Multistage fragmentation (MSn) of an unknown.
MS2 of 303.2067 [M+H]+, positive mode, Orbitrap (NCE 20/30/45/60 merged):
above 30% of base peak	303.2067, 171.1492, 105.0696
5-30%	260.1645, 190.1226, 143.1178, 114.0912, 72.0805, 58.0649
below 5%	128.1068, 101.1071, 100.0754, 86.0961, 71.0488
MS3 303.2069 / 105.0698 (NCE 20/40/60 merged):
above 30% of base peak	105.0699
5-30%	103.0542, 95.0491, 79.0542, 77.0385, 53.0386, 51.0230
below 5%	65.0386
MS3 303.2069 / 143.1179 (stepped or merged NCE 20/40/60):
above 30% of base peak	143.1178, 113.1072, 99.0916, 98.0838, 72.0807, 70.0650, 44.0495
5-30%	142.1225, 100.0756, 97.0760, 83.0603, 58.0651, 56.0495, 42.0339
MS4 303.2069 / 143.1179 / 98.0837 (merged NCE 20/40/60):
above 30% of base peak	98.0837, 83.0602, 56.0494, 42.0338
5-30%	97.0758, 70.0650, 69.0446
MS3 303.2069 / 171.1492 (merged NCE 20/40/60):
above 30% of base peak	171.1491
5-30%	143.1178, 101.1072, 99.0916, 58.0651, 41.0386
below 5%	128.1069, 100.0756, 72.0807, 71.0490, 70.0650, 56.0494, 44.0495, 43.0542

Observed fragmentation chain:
C18H27N2O2+, minus C10H18N2O2 gives C8H9+
C18H27N2O2+, minus C11H12O gives C7H15N2O+, minus C2H5O gives C5H10N2+
C18H27N2O2+, minus C9H8O gives C9H19N2O+
Formula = C18H26N2O2
Smiles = Cc1cccc(CC(=O)N2CCCN(C3CCOC3)CC2)c1
